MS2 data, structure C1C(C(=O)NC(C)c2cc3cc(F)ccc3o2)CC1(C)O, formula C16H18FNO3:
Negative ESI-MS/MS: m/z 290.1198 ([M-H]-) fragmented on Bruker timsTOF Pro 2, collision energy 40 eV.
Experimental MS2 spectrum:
Large [>30%]	178.068 [C10H9FNO-], 137.041 [C8H6FO-], 135.025 [C8H4FO-]
Medium [5-30%]	125.041
Small [<5%]	162.037 [C9H5FNO-], 115.019 [C8H3O-], 110.062, 108.046 [C6H6NO-]
